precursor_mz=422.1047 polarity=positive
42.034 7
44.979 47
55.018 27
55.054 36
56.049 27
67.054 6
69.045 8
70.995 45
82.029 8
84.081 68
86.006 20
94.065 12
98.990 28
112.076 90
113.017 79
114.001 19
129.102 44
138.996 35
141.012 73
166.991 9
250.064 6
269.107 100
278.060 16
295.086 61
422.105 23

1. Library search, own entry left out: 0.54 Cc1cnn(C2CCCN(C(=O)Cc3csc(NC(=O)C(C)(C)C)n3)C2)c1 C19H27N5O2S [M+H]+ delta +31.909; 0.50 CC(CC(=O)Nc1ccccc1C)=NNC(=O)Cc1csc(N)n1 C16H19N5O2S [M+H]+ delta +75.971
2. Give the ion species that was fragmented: [M+H]+
3. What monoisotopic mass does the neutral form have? 421.0975
4. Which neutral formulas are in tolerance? C16H22ClF2N5S2 (+0.2 ppm), C18H20ClN5O3S (-0.3 ppm), C18H26Cl2NO4P (-0.5 ppm), C17H17F2N7S2 (+4.6 ppm), C12H21F6NO6S (-4.6 ppm); 106 CHNOPSFCl formulas within 5 ppm
5. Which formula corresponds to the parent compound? C18H20ClN5O3S
6. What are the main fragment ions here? 269.107 C11H17N4O2S+; 141.012 C5H5N2OS+; 113.017 C4H5N2S+; 112.076 C6H10NO+; 84.081 C5H10N+
7. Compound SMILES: NC(=O)C1CCN(C(=O)Cc2csc(NC(=O)Nc3ccc(Cl)cc3)n2)CC1
8. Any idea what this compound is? 1-[2-(2-{[(4-CHLOROPHENYL)CARBAMOYL]AMINO}-1,3-THIAZOL-4-YL)ACETYL]PIPERIDINE-4-CARBOXAMIDE
9. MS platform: Orbitrap ID-X, MSn scans merged into one pseudo-MS2
10. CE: merged NCE 20/30/40/60
